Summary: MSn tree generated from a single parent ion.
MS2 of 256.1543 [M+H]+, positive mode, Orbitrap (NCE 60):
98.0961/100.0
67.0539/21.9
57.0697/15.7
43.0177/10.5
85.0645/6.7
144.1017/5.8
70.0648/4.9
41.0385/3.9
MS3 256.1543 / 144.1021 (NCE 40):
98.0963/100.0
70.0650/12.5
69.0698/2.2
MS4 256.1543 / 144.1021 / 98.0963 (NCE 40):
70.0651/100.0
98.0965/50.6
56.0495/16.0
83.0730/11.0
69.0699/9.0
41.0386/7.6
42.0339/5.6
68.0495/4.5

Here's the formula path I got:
C13H22NO4+, minus C6H8O2 gives C7H14NO2+, minus CH2O2 gives C6H12N+
Q: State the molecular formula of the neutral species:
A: C13H21NO4
Q: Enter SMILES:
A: CC1CCCN(C(=O)C2CCCOC2)C1C(=O)O
Q: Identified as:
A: 3-methyl-1-(oxane-3-carbonyl)piperidine-2-carboxylic acid
